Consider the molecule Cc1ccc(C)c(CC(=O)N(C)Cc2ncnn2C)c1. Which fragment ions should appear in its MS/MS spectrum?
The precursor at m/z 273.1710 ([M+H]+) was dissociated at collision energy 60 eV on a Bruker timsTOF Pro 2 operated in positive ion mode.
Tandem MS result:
77.0386 : 21 C6H5+; 84.0557 : 100 C3H6N3+; 91.0545 : 73 C7H7+; 103.0542 : 17 C8H7+; 104.0621 : 20 C8H8+;
115.0544 : 9 C9H7+; 117.0704 : 15 C9H9+; 119.0859 : 70 C9H11+
